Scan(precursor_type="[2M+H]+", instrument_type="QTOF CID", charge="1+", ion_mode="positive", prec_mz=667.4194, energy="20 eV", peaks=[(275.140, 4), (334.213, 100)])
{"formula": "C18H27N3O3", "rdbe": "7", "groups": "amide, urea, benzene ring, piperidine", "smiles": "CCOc1ccc(C(=O)N2CCC(NC(=O)N(C)CC)CC2)cc1", "name": "1-[1-(4-ethoxybenzoyl)piperidin-4-yl]-3-ethyl-3-methylurea"}
